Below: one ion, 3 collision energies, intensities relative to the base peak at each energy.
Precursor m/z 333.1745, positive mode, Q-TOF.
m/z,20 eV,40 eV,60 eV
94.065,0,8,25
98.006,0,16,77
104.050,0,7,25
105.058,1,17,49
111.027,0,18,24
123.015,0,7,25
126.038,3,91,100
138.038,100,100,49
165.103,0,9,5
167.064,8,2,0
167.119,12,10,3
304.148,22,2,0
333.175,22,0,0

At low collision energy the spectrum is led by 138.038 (C7H8NS+); at high energy, 126.038 (C6H8NS+) takes over.
Question: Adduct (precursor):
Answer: [M+H]+
Question: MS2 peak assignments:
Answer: 304.148 C16H22N3OS+, 167.119 C9H15N2O+, 138.038 C7H8NS+, 126.038 C6H8NS+, 123.015 C6H5NS+, 105.058 C7H7N+, 104.050 C7H6N+, 98.006 C4H4NS+
Question: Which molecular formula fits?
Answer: C17H24N4OS
Question: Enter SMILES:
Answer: CCn1nccc1C1OCCC1CNCc1cnc(C2CC2)s1
Question: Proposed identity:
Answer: [(2-cyclopropyl-1,3-thiazol-5-yl)methyl]({[(2R,3S)-2-(1-ethyl-1H-pyrazol-5-yl)oxolan-3-yl]methyl})amine
